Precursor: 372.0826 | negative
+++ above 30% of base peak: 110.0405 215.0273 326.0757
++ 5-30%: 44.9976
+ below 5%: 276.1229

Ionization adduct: [M+HCOO]-
Formula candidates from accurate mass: C11H13F4N3O4 (+0.5 ppm), C17H14FN3OS (+0.7 ppm), C6H17ClF3N7OS (-3.7 ppm); 34 CHNOPSFCl formulas within 5 ppm
Give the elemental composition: C17H14FN3OS
Determine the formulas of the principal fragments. 326.0757 C17H13FN3OS-; 110.0405 C6H5FN-
Suggested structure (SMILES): O=C(NCc1cccnc1-c1cccs1)Nc1ccccc1F
MS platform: Orbitrap ID-X
Which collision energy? NCE 20%
